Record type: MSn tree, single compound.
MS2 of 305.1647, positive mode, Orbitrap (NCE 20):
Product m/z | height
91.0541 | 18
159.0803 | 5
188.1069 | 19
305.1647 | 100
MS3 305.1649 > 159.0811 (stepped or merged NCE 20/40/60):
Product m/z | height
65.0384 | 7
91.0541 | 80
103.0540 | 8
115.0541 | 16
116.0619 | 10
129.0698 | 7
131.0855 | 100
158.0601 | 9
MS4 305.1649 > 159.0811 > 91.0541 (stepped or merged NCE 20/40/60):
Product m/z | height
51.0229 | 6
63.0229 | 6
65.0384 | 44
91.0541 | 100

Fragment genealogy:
C20H21N2O+ -(C9H10N2)-> C11H11O+ -(C4H4O)-> C7H7+
1. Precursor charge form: [M+H]+
2. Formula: C20H20N2O
3. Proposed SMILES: N#CC1OC2(CCN(Cc3ccccc3)CC2)c2ccccc21
